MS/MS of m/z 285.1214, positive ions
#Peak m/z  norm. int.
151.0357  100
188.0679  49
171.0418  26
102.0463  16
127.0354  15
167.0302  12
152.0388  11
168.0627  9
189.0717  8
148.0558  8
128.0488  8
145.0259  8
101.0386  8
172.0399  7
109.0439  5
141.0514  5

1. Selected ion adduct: [M+H]+
2. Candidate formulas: C14H15F3N2O (+1.7 ppm), C8H20N4O5S (-4.6 ppm), C17H14F2N2 (+5.7 ppm), C11H16N4O5 (+7.2 ppm); 31 CHNOPSFCl formulas within 10 ppm
3. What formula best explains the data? C14H15F3N2O
4. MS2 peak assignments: 188.0679 C9H9F3N+, 171.0418 C9H6F3+, 151.0357 C9H5F2+
5. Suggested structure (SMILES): CC#CCNC(C)(C(N)=O)c1cccc(C(F)(F)F)c1
6. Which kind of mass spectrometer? Bruker timsTOF Pro 2
7. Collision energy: 60 eV
8. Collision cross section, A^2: 165.0
